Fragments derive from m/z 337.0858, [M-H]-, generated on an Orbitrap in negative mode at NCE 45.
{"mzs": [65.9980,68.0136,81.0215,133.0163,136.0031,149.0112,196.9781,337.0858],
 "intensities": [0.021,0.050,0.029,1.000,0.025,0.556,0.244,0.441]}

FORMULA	C15H18N2O5S
FRAGMENTS	196.9781 C7H3NO4S-, 133.0163 C7H3NO2-
RDBE	8
SMILES	O=c1[nH]c2ccc(S(=O)(=O)N3CCOC4(CCCC4)C3)cc2o1
